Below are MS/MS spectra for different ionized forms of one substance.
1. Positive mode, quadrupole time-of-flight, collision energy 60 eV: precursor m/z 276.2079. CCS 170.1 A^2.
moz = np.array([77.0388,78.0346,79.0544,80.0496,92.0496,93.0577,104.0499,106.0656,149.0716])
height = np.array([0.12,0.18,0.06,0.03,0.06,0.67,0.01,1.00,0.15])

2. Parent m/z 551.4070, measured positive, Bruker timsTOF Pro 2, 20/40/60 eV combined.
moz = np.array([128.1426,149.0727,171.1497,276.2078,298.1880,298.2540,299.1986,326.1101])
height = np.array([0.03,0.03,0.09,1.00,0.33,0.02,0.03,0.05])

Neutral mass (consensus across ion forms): 275.2006 from 276.2079 as [M+H]+; 275.1999 from 551.4070 as [2M+H]+
Give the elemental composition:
C16H25N3O
Interpreted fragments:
from the [M+H]+ precursor, 149.0716 C8H9N2O+, 106.0656 C7H8N+, 93.0577 C6H7N+, 78.0346 C5H4N+, 77.0388 C6H5+
2D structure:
CC1CCN(C(=O)NCCc2cccnc2)CC(C)C1
